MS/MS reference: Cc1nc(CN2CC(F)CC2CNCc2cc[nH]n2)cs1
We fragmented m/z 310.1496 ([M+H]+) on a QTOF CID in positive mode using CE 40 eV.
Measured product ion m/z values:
MZ: 70.995 112.022 193.080 213.086 214.094
I(rel): 11 100 3 37 3
Collision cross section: 165.3
